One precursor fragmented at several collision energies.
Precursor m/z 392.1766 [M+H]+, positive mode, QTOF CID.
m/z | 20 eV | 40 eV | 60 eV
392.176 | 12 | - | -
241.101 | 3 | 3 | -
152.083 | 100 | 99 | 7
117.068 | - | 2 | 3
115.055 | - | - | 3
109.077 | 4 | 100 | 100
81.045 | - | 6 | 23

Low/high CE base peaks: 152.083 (C7H10N3O+) / 109.077 (C6H9N2+).
1. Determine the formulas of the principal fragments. 152.083 C7H10N3O+, 109.077 C6H9N2+, 81.045 C4H5N2+
2. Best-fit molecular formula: C18H25N5O3S
3. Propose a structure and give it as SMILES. CCn1ccnc1CNC(=O)N1CCc2c(cccc2S(=O)(=O)N(C)C)C1
